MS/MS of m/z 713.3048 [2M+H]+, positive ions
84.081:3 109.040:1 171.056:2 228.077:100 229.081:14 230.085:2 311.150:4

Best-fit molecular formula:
C18H20N4O4
Write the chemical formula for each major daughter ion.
311.150 C17H19N4O2+; 228.077 C12H10N3O2+
What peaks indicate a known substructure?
84.081 = tetrahydropyridinium (piperidine type)
Canonical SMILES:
Cn1cc(C(=O)Nc2cccc(C(=O)N3CCCCC3C(=O)O)c2)cn1
Instrument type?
Bruker timsTOF Pro 2
CE:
60 eV
Collision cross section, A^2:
260.8
